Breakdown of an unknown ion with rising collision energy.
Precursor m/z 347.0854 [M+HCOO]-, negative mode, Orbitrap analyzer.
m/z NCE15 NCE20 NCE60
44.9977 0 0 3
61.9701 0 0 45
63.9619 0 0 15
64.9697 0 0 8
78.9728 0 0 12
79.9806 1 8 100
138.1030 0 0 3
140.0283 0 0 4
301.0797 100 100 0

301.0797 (C11H17N4O2S2-) dominates at low energy and 79.9806 (H2NO2S-) at high energy.
Q: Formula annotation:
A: C11H18N4O2S2
Q: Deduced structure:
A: NS(=O)(=O)CC1CCCN(c2nc(C3CC3)ns2)C1
